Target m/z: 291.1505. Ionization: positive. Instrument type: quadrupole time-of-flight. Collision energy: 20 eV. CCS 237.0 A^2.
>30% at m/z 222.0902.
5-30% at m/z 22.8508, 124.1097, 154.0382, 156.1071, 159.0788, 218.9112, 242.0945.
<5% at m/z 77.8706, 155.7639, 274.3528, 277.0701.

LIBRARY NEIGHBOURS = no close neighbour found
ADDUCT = [M+NH4]+
FORMULA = C16H16FNO2
FRAGMENTS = 242.0945 C15H13FNO+; 222.0902 C15H12NO+
SMILES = COCc1cccc(NC(=O)Cc2cccc(F)c2)c1
NAME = 2-(3-fluorophenyl)-N-[3-(methoxymethyl)phenyl]acetamide
